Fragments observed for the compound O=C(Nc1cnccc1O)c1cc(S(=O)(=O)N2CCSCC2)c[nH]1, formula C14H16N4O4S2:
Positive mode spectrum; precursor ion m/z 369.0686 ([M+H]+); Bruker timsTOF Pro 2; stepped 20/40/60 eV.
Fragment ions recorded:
mass=369.069;height=7
mass=266.024;height=7
mass=218.057;height=3
mass=185.059;height=3
mass=145.041;height=3
mass=137.035;height=8
mass=111.056;height=100
Ion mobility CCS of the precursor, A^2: 196.0
